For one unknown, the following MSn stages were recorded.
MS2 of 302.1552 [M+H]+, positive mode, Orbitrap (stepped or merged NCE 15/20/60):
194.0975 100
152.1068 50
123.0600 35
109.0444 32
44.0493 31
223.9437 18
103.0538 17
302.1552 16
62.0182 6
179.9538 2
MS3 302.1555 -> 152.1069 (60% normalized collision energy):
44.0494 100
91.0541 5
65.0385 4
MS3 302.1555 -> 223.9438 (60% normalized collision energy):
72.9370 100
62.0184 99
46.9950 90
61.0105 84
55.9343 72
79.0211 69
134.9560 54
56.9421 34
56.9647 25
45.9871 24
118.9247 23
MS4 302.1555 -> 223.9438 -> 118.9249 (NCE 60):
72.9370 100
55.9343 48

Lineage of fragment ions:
C18H21FNO2+ -(C9H7FO)-> C9H14NO+
{"formula": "C18H20FNO2", "smiles": "c1(C)ccc(OCCNC(=O)CCc2ccccc2F)cc1"}
